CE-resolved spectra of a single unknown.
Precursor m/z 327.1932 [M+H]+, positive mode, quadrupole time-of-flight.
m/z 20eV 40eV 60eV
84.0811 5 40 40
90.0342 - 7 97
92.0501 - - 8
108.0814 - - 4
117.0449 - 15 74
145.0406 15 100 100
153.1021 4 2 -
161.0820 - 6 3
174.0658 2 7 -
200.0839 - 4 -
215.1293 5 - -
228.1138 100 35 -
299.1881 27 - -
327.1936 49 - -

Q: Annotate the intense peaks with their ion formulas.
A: 90.0342 C6H4N+, 84.0811 C5H10N+
Q: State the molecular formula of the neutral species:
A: C17H22N6O
Q: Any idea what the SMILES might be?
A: N1(C(=O)c2ccccc2-n2cnnn2)CCCC(N2CCCC2)C1
